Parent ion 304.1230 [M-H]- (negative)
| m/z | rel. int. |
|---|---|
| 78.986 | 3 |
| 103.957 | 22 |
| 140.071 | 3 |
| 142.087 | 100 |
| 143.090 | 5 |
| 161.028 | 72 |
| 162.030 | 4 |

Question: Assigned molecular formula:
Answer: C13H23NO5S
Question: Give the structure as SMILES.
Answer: CC(C)(C)S(=O)(=O)CC(=O)N1CCC(CC(=O)O)CC1
Question: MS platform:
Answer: Bruker timsTOF Pro 2
Question: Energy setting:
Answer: 40 eV
Question: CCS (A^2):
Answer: 177.1
